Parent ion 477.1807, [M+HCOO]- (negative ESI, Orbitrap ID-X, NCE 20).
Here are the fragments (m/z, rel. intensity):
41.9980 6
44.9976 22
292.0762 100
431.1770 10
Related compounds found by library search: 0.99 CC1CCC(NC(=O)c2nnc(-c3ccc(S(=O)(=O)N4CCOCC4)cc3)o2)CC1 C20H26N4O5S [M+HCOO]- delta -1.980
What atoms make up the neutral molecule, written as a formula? C21H28N4O4S
Main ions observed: 431.1770 C21H27N4O4S-, 292.0762 C13H14N3O3S-, 41.9980 CNO-
Molecular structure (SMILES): O=S(=O)(c1ccc(-c2nnc(C(=O)NC3CCCCCC3)o2)cc1)N1CCCCC1
Compound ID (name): N-CYCLOHEPTYL-5-[4-(PIPERIDINE-1-SULFONYL)PHENYL]-1,3,4-OXADIAZOLE-2-CARBOXAMIDE
